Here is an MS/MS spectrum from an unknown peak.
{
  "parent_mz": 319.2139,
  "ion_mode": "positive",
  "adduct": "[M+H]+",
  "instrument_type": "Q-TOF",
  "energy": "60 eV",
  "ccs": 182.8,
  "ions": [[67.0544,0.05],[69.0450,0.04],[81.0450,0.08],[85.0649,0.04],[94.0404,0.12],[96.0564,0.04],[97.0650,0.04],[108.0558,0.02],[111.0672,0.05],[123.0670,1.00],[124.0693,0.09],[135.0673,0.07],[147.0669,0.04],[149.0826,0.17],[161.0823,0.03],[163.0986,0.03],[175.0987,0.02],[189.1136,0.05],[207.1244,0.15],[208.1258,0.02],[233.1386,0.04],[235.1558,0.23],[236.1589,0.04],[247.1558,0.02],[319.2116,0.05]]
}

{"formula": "C17H26N4O2", "name": "2-{octahydro-2H-pyrano[3,2-c]pyridin-6-yl}-N-(oxan-3-yl)pyrimidin-4-amine", "smiles": "c1cc(NC2CCCOC2)nc(N2CCC3OCCCC3C2)n1"}
